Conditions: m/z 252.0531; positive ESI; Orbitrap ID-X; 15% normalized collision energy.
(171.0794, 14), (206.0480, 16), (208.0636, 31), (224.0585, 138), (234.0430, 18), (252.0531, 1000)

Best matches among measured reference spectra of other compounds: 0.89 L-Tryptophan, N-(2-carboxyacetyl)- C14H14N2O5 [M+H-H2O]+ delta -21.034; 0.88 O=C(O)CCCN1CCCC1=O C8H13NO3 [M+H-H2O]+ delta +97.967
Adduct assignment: [M+H]+
Monoisotopic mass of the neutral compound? 251.0462
State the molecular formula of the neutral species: C11H10ClN3O2
Precursor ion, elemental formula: C11H11ClN3O2+
What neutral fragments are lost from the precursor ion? CO (carbon monoxide) to 224.0585, CO2 (carbon dioxide) to 208.0636
Please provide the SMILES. Cc1cc(C)n(-c2ccc(Cl)c(C(=O)O)n2)n1
